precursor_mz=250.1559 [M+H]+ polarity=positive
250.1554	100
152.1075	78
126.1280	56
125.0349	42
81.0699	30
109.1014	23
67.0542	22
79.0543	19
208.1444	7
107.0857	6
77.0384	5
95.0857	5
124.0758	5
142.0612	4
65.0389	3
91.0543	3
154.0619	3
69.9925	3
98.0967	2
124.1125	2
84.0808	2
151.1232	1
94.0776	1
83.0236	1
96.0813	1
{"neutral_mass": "249.1477", "formula": "C13H19N3O2", "fragments": "152.1075 C9H14NO+, 126.1280 C8H16N+, 125.0349 C5H5N2O2+", "smiles": "Cc1cc(NC(=O)N2CCC3(CCC3)CC2)no1", "instrument": "Bruker timsTOF Pro 2", "collision_energy": "20/40/60 eV combined", "ccs": "158.0"}
